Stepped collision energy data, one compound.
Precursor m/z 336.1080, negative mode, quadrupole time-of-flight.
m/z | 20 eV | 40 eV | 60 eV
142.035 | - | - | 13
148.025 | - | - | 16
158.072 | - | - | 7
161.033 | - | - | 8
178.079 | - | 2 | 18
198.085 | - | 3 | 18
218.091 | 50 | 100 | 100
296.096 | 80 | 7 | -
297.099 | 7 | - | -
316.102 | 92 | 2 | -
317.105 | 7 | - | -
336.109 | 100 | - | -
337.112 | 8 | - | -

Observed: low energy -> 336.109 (C15H13F3N5O-) base peak; high energy -> 218.091 (C9H11F3N3-) base peak.
{"adduct": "[M-H]-", "fragments": "316.102 C15H12F2N5O-; 296.096 C15H11FN5O-; 218.091 C9H11F3N3-; 198.085 C9H10F2N3-", "formula": "C15H14F3N5O", "smiles": "N#Cc1cc(C(=O)N2CCCC(c3ncc(C(F)(F)F)[nH]3)C2)c[nH]1"}
